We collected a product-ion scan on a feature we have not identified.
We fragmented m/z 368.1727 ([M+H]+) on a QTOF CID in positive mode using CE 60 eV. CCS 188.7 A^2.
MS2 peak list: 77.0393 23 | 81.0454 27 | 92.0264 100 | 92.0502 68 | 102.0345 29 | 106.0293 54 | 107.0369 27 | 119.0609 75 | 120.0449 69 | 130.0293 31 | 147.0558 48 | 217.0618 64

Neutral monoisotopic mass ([M+H]+): 368.1727 - 1.0073 = 367.1654 Da
Searched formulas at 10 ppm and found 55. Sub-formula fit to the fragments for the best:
C16H22FN5O4 -0.4 ppm, 100%
C17H26N3O4P -1.8 ppm, 100%
C19H21N5O3 +2.7 ppm, 100%
Result: C19H21N5O3 (+2.7 ppm, RDBE 12). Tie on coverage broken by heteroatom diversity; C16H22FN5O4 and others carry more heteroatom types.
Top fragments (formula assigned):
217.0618 C11H9N2O3+, loss of C8H13N3
120.0449 C7H6NO+, loss of C12H16N4O2
119.0609 C7H7N2+, loss of C12H15N3O3
92.0502 C6H6N+, loss of C13H16N4O3
92.0264 C4H2N3+, loss of C15H20N2O3
Putative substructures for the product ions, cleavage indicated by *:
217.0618 *C(=O)c1cccc(OCc2noc(C)n2)c1
119.0609 *CCCC(*)c1cn[nH]c1
Structure: N1(C(=O)c2cccc(OCc3noc(C)n3)c2)CCCCC1c1cn[nH]c1 (C19H21N5O3).
